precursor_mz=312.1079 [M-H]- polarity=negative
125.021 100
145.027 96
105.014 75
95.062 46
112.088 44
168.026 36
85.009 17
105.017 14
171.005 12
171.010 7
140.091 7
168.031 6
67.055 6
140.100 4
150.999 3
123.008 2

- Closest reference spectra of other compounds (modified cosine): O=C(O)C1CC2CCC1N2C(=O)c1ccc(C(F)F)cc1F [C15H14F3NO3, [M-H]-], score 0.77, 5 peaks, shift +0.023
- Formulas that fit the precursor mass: C13H14F3N5O (+0.4 ppm), C12H21F2NO4S (-2.4 ppm), C18H19NO2S (+4.9 ppm), C9H19N3O9 (+9.7 ppm); 39 CHNOPSFCl formulas within 10 ppm
- Based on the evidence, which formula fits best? C13H14F3N5O
- Can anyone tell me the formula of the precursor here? C13H13F3N5O-
- Fragment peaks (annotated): 171.005 C8H2F3O-; 168.026 C8H4F2NO-; 150.999 C8HF2O-; 145.027 C7H4F3-; 125.021 C7H3F2-; 105.014 C7H2F-
- What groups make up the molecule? amide, benzene ring, aryl fluoride
- Annotated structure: CCCC(NC(=O)Cc1cc(F)c(F)cc1F)c1nnn[nH]1
- MS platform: Bruker timsTOF Pro 2
- Collision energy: 60 eV
- Collision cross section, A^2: 172.8
